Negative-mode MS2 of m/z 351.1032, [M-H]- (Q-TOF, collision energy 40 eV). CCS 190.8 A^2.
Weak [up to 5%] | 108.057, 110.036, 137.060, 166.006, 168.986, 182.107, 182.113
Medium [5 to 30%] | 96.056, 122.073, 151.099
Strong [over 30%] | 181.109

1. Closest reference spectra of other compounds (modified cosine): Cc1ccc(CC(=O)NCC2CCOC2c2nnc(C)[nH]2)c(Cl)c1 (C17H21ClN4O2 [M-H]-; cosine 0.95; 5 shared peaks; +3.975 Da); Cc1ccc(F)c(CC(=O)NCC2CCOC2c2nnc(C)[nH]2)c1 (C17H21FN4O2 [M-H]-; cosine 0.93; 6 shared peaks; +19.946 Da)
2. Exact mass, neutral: 352.1102
3. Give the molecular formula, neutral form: C16H18ClFN4O2
4. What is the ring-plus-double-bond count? 9
5. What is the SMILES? Cc1nnc(C2OCCC2CNC(=O)Cc2cccc(Cl)c2F)[nH]1
6. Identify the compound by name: 2-(3-chloro-2-fluorophenyl)-N-{[(2S,3S)-2-(5-methyl-4H-1,2,4-triazol-3-yl)oxolan-3-yl]methyl}acetamide
